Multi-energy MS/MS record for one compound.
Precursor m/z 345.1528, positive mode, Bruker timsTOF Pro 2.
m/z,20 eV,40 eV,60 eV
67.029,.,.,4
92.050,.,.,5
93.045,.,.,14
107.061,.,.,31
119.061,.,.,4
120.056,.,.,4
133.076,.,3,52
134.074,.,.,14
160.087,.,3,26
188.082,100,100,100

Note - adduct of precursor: [M+H]+
What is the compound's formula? C18H18F2N4O
Structure, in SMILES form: Cc1cc(C)n2nc(C)c(C(=O)N(C)Cc3ccc(F)c(F)c3)c2n1
